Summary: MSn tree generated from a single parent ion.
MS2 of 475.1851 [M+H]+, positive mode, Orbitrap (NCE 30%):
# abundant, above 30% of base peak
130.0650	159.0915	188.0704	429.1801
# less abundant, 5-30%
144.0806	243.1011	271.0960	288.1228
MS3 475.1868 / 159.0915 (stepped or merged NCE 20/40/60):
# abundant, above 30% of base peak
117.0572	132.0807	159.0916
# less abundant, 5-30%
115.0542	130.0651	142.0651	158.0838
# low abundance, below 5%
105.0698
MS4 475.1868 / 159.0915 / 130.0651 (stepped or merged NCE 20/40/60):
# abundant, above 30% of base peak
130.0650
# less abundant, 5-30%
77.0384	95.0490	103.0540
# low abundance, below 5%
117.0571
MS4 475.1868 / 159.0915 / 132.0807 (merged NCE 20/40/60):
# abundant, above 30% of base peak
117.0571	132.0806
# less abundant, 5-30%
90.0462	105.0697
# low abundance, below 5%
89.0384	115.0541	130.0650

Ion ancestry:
C27H27N2O6+, minus C17H16O6 gives C10H11N2+, minus CH3N gives C9H8N+
C27H27N2O6+, minus C17H16O6 gives C10H11N2+, minus CHN gives C9H10N+
Question: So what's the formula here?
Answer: C27H26N2O6
Question: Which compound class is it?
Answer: Organic acids and derivatives > Carboxylic acids and derivatives
Question: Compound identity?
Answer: EiM07-17269
Question: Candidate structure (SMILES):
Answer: c1c(C)cc(OCC(=O)NC(Cc2c[nH]c3ccccc23)C(=O)O)c2c3c(c(=O)oc12)CCCC3
